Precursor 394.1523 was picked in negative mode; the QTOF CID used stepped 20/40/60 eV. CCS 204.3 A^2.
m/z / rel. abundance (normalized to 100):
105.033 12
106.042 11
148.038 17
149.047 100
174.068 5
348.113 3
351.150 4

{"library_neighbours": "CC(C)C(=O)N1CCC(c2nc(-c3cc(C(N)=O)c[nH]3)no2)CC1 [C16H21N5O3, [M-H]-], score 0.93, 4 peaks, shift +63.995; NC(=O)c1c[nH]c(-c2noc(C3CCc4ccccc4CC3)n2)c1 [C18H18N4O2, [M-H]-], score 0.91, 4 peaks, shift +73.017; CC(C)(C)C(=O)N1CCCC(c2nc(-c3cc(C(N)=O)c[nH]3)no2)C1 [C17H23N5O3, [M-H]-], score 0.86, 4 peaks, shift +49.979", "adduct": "[M-H]-", "formula": "C20H21N5O4", "neutral_losses": "CHNO (isocyanic acid) to 351.150; C2H6O (ethanol) to 348.113", "rdbe": "13", "groups": "amide; benzene ring; pyrrolidine", "smiles": "CCOc1ccccc1C(=O)N1CCCC1c1nc(-c2cc(C(N)=O)c[nH]2)no1"}
